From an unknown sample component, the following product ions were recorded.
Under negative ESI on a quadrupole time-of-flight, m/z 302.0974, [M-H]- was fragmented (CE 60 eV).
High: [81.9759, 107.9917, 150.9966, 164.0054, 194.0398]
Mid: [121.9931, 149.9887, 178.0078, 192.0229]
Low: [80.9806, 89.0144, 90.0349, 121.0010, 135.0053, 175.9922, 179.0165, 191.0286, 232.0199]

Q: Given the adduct [M-H]-, what is the neutral mass? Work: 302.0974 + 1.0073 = 303.1047 Da.
Searched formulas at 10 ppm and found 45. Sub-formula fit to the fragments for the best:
C8H17N9S2 -0.5 ppm, 100%
C15H17N3O2S +1.7 ppm, 99%
C12H18FN3O3S -2.0 ppm, 99%
C13H22NO3PS -3.7 ppm, 99%
C10H18ClN7S +4.6 ppm, 99%
Fragment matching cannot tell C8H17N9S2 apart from C15H17N3O2S; the correct formula is C15H17N3O2S (+1.7 ppm, RDBE 9).
Fragment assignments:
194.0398 C8H8N3OS-, loss of C7H8O
178.0078 C7H4N3OS-, loss of C8H12O
164.0054 C7H4N2OS-, loss of C8H12NO
150.9966 C6H3N2OS-, loss of C9H13NO
149.9887 C6H2N2OS-, loss of C9H14NO
It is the C15H17N3O2S compound drawn as CN(Cc1nc2ccsc2c(=O)[nH]1)C(=O)C1CC=CCC1.
